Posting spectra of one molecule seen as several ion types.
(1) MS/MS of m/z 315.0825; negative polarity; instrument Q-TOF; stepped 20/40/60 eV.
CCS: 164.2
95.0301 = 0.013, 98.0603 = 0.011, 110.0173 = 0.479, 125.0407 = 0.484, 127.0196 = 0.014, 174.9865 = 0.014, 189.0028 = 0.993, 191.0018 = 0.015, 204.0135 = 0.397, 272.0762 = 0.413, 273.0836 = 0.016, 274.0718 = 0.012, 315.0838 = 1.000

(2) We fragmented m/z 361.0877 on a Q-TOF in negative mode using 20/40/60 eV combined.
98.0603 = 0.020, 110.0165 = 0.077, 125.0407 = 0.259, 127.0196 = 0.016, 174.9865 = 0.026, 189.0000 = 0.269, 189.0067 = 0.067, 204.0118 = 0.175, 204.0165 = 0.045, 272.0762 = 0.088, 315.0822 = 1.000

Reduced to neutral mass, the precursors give 316.0898 from 315.0825 as [M-H]-, 316.0895 from 361.0877 as [M+HCOO]-.
{"formula": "C13H17FN2O4S", "fragments": "from the [M-H]- precursor, 272.0762 C12H15FNO3S-; 204.0135 C7H7FNO3S-; 189.0028 C7H6FO3S-; 125.0407 C7H6FO-; 110.0173 C6H3FO-", "smiles": "COc1cc(S(=O)(=O)N2CC(C)C(C(N)=O)C2)ccc1F"}
